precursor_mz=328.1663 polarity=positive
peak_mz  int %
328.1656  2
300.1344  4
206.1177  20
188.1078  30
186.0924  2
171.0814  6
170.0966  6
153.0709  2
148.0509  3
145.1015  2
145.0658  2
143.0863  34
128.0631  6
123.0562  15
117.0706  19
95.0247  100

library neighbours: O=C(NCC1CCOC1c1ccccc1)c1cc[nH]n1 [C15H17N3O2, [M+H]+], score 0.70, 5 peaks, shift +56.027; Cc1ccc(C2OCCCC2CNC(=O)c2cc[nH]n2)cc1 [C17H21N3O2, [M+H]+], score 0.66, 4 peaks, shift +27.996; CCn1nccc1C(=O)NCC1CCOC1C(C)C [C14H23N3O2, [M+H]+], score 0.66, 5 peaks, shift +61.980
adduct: [M+H]+
neutral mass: 327.1583
candidate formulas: C18H21N3O3 (+2.2 ppm), C16H26NO4P (-2.8 ppm), C12H22N7O2P (+5.4 ppm); 36 CHNOPSFCl formulas within 10 ppm
formula: C18H21N3O3
fragments: 206.1177 C12H16NO2+, 188.1078 C12H14NO+, 171.0814 C12H11O+, 170.0966 C12H12N+, 143.0863 C11H11+, 123.0562 C6H7N2O+, 117.0706 C9H9+, 95.0247 C4H3N2O+
smiles: CCn1nccc1C(=O)N1CCC(c2ccccc2C(=O)O)CC1
instrument: Bruker timsTOF Pro 2
collision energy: 40 eV
ccs: 182.0
